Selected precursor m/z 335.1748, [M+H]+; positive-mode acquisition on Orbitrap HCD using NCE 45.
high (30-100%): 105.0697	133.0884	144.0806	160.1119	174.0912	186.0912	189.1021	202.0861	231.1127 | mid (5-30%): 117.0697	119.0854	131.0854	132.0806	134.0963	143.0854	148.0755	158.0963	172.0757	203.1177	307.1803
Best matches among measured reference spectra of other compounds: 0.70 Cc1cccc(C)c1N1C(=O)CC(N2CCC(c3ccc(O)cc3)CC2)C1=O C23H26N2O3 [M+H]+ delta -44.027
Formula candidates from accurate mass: C11H20F2N8O2 (-0.6 ppm), C21H22N2O2 (-1.8 ppm), C14H22N8S (-3.9 ppm); 19 CHNOPSFCl formulas within 5 ppm
Based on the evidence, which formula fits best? C21H22N2O2
What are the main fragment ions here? 231.1127 C13H15N2O2+, 202.0861 C12H12NO2+, 189.1021 C11H13N2O+, 160.1119 C11H14N+, 105.0697 C8H9+
Structure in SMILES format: Cc1ccc(N2C(=O)CC(N3CCc4ccccc4C3)C2=O)cc1C
